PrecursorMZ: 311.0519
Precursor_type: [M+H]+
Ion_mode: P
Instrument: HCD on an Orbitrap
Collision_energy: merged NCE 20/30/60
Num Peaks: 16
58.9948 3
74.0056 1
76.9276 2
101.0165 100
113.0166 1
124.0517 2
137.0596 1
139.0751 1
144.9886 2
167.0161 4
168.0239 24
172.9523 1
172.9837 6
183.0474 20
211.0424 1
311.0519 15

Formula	C13H14N2O3S2
Rdbe	8
Name	2-[(2,3-dimethoxyphenyl)sulfanyl]-N-(1,3-thiazol-2-yl)acetamide
Smiles	O=C(CSc1cccc(OC)c1OC)Nc1nccs1
